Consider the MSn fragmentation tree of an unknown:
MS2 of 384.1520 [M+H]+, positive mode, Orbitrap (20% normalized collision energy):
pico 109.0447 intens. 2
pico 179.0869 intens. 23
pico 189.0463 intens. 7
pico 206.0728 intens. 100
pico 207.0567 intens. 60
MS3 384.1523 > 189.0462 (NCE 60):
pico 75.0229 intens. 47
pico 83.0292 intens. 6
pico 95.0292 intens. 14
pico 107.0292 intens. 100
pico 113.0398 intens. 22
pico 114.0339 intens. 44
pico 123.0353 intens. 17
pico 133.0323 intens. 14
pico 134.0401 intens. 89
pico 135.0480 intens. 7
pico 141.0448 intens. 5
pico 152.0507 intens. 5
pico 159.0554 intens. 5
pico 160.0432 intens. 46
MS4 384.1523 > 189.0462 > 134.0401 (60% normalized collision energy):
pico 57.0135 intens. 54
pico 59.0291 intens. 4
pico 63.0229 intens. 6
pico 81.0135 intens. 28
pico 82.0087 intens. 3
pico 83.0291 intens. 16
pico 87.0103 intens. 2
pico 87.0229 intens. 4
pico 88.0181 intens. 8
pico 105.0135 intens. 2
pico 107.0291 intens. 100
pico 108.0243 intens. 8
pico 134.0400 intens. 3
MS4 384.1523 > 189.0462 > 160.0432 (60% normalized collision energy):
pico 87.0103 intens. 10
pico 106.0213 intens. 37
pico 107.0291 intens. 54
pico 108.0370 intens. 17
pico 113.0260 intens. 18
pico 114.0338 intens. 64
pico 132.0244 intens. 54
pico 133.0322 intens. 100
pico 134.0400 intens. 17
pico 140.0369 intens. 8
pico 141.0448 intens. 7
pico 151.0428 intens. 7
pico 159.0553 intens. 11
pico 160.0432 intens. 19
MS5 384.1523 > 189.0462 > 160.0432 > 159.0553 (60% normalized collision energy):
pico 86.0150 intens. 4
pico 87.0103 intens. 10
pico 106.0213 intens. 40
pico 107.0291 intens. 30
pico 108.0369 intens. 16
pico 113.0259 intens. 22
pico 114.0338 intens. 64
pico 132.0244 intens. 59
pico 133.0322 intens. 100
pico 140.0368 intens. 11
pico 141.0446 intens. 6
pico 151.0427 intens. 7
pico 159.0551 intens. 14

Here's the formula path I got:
C21H20F2N3O2+ -(C11H14FNO)-> C10H6FN2O+ -(C2HNO)-> C8H5FN+
C21H20F2N3O2+ -(C11H14FNO)-> C10H6FN2O+ -(CHO)-> C9H5FN2+
Question: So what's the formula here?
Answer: C21H19F2N3O2
Question: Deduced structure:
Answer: O=C(NC1(c2ccc(F)cc2)CCOCC1)c1ccn(-c2ccccc2F)n1
